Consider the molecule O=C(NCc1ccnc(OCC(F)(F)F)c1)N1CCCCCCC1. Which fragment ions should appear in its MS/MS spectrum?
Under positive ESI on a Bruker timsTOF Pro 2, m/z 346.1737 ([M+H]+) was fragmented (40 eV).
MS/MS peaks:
114.129	9	C7H16N+
133.040	8
140.108	2	C8H14NO+
205.059	3	C8H8F3N2O+
213.048	8	C9H7F2N2O2+
233.054	100	C9H8F3N2O2+
346.174	3	C16H23F3N3O2+
CCS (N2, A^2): 180.7
